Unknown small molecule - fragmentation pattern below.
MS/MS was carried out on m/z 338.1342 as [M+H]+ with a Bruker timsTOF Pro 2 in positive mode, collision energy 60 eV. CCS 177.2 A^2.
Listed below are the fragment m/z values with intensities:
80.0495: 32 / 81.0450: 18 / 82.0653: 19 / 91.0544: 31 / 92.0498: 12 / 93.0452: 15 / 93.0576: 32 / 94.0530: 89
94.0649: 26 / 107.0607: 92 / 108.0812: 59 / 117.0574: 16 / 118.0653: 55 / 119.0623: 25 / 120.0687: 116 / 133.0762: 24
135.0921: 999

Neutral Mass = 337.1260
Formula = C16H20FN3O2S
Groups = sulfonamide; benzene ring; imidazole; aryl fluoride
Smiles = C1CCCc2nc(CN(C)S(=O)(=O)c3cccc(F)c3C)cn21
